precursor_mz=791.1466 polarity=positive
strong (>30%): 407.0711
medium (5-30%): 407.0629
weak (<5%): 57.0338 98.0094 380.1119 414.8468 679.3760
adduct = [2M+Na]+
neutral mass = 384.0789
formula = C19H14ClFN4O2
smiles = C(NC(=O)c1c(-c2c(F)cccc2Cl)noc1C)c1cn2ccccc2n1
instrument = Bruker timsTOF Pro 2
collision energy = 60 eV
ccs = 258.2
